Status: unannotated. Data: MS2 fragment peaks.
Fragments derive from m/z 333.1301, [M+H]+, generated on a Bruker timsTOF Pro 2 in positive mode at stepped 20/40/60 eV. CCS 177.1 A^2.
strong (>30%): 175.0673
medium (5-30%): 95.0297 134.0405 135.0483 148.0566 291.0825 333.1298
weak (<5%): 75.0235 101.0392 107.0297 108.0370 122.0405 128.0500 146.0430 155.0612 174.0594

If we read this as [M+H]+, the neutral should be 333.1301 - 1.0073 = 332.1228 Da.
10 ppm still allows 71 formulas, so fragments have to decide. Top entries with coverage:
C15H17FN6S +2.6 ppm, 100%
C14H19ClF2N4O +3.8 ppm, 98%
C13H19F2N4O2P +4.4 ppm, 100%
C7H13F5N10 -5.0 ppm, 96%
Rather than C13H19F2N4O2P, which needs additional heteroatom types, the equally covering C15H17FN6S is selected (+2.6 ppm, RDBE 10).
Explaining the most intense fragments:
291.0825 C12H12FN6S+, loss of propene (C3H6)
175.0673 C10H8FN2+, loss of C5H10N4S
95.0297 C6H4F+, loss of C9H14N6S
The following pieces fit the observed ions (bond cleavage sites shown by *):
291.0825 *n1c(N)nnc1SCc1ccn(-c2cccc(F)c2)n1
175.0673 *Cc1ccn(-c2cccc(F)c2)n1
95.0297 *c1cccc(F)c1
These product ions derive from CC(C)n1c(N)nnc1SCc1ccn(-c2cccc(F)c2)n1, molecular formula C15H17FN6S.
